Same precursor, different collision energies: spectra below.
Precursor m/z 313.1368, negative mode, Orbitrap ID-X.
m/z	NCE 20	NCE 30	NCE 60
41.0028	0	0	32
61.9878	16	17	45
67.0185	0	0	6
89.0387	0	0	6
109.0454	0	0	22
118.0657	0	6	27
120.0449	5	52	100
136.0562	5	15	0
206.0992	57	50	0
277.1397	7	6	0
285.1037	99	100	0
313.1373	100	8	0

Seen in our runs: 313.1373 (C18H18FN2O2-) tops the low-energy scan, 120.0449 (C7H6NO-) tops the high-energy scan.
Which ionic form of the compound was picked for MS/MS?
[M-H]-
Major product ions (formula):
285.1037 C16H14FN2O2-; 206.0992 C12H13FNO-; 136.0562 C8H7FN-; 120.0449 C7H6NO-; 118.0657 C8H8N-; 109.0454 C7H6F-; 41.0028 C2HO-
Anyone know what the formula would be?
C18H19FN2O2
SMILES:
Cc1ccc(CNC(=O)C2CCOC2c2ccncc2)cc1F
